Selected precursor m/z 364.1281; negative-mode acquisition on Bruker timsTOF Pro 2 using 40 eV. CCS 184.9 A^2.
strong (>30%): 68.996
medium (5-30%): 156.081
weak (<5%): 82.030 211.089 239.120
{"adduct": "[M-H]-", "formula": "C18H18F3N3O2", "fragments": "156.081 C11H10N-; 68.996 CF3-", "groups": "amide, benzene ring, pyridine, trifluoromethyl", "smiles": "Cc1ccc2cc(C(=O)N3CC(CNC(=O)C(F)(F)F)C3)c(C)nc2c1", "name": "N-{[1-(2,7-dimethylquinoline-3-carbonyl)azetidin-3-yl]methyl}-2,2,2-trifluoroacetamide"}
